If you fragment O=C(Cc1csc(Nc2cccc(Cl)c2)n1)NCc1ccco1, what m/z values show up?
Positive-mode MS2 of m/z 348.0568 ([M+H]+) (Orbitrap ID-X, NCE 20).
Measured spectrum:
{"productMz": [81.0333, 223.0091, 251.0037, 280.0305, 303.0353, 331.0298, 348.0563],
 "rel": [100, 4, 2, 15, 16, 3, 24]}
